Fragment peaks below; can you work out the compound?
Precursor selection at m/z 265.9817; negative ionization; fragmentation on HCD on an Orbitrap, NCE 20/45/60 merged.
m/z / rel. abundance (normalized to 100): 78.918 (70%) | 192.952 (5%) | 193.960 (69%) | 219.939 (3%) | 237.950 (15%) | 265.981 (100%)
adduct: [M-H]-
formula: C11H10BrNO2
np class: Alkaloids > Tryptophan alkaloids
smiles: CCOC(=O)c1c[nH]c2cc(Br)ccc12
name: ethyl 6-bromo-1H-indole-3-carboxylate
